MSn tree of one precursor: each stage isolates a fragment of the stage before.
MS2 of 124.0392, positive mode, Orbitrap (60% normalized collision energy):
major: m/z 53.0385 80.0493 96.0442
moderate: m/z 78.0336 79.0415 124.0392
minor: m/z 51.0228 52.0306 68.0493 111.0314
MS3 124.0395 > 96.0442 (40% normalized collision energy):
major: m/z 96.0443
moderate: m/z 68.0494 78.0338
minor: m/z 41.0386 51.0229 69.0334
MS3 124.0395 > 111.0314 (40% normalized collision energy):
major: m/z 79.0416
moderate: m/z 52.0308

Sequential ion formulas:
C6H6NO2+ -(CO)-> C5H6NO+
C6H6NO2+ -(CH)-> C5H5NO2+
Ion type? [M+H]+
Empirical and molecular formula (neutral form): C6H5NO2
Based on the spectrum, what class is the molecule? Organoheterocyclic compounds > Pyridines and derivatives > Pyridinecarboxylic acids and derivatives
SMILES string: O=C(O)c1ccncc1
Q: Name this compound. Isonicotinic acid
Producing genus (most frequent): Arabidopsis
